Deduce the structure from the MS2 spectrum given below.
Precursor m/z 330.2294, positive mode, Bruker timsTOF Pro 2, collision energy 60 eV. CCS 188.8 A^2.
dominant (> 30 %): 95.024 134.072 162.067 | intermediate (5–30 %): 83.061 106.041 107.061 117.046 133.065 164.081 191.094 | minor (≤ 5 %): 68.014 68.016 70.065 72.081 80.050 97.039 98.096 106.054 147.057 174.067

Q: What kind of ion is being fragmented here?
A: [M+H]+
Q: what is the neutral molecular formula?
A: C18H27N5O
Q: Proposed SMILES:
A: C1CCN(C2(C)CCN(C(=O)c3cnc(C4CC4)nc3N)CC2)C1
Q: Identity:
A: 2-cyclopropyl-5-[4-methyl-4-(pyrrolidin-1-yl)piperidine-1-carbonyl]pyrimidin-4-amine
